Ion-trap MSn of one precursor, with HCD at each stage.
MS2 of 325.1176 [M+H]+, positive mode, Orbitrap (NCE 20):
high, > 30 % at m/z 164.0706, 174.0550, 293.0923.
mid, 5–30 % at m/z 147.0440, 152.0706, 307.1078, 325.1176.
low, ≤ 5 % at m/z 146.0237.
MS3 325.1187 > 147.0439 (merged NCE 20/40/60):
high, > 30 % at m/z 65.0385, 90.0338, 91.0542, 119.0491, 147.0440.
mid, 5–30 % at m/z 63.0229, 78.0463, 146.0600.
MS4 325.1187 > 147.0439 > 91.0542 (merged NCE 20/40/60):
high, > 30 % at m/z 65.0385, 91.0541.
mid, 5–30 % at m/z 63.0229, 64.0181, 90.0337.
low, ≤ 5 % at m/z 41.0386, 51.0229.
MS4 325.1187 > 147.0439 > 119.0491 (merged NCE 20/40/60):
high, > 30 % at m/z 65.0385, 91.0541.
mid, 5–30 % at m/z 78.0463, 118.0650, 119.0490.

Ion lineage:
C18H17N2O4+ -(C9H10N2O2)-> C9H7O2+ -(C2O2)-> C7H7+
C18H17N2O4+ -(C9H10N2O2)-> C9H7O2+ -(CO)-> C8H7O+
FORMULA	C18H16N2O4
SMILES	COC(=O)c1cccc(NC(=O)Cc2noc3ccc(C)cc23)c1
